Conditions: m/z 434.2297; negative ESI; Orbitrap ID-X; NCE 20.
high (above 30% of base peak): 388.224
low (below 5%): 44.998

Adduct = [M+HCOO]-
Candidate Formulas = C21H31N3O4 (+0.1 ppm), C11H29F2N9O4 (+1.1 ppm), C16H31F4N3O3 (+3.4 ppm), C14H28FN9O3 (+4.1 ppm), C11H32FN9O3S (-4.6 ppm); 24 CHNOPSFCl formulas within 5 ppm
Formula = C21H31N3O4
Fragments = 388.224 C21H30N3O4-
Smiles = O=C(Nc1ccc(C(=O)N2CCCCCC2)cc1)N1CCC(OCCO)CC1
